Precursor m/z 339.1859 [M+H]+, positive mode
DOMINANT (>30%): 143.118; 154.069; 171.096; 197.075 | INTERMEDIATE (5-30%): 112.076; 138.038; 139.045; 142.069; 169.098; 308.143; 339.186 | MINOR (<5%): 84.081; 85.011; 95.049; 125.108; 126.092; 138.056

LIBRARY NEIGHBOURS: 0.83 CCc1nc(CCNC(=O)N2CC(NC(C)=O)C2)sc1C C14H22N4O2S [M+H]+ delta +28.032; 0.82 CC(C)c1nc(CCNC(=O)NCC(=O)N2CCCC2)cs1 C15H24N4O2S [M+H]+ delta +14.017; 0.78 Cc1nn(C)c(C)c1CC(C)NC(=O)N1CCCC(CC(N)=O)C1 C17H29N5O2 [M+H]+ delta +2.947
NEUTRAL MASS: 338.1776
CANDIDATE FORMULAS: C21H23FN2O (-2.4 ppm), C16H26N4O2S (+2.9 ppm), C13H24F2N4O4 (+6.1 ppm), C13H30N4O2S2 (-7.1 ppm); 35 CHNOPSFCl formulas within 10 ppm
FORMULA: C16H26N4O2S
FRAGMENTS: 197.075 C9H13N2OS+, 154.069 C8H12NS+, 143.118 C7H15N2O+
SMILES: CNC(=O)C1CCCC1NC(=O)NCCc1csc(C(C)C)n1
INSTRUMENT: Bruker timsTOF Pro 2
COLLISION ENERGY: stepped 20/40/60 eV
CCS: 183.5
